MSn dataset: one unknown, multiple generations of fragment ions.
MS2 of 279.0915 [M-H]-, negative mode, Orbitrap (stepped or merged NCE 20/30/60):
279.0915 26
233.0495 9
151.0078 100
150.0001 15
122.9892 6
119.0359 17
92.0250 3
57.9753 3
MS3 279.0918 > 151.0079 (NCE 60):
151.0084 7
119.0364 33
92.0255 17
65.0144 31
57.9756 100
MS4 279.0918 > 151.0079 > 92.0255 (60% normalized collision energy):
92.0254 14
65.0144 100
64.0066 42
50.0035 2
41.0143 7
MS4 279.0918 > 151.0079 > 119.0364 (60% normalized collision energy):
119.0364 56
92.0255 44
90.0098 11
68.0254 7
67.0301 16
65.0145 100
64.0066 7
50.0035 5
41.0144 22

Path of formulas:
C12H15N4O2S- -(C7H12O2)-> C5H3N4S- -(CHNS)-> C4H2N3-
C12H15N4O2S- -(C7H12O2)-> C5H3N4S- -(S)-> C5H3N4-
What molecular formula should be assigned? C12H16N4O2S
What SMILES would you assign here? CCOC(=O)CCC(C)Sc1nc2ncncc2[nH]1
Any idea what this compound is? ethyl 4-(7H-purin-8-ylsulfanyl)pentanoate
